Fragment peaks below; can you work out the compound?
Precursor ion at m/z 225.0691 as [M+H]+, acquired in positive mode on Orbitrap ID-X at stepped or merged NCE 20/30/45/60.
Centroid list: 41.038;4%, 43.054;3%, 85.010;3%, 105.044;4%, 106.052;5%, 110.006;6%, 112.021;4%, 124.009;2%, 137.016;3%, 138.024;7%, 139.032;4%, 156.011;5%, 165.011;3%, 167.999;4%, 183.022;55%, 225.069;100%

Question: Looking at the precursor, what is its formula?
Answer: C10H13N2O2S+
Question: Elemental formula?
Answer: C10H12N2O2S
Question: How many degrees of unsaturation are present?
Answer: 6
Question: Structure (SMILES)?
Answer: CC(C)c1nn(C)c2sc(C(=O)O)cc12
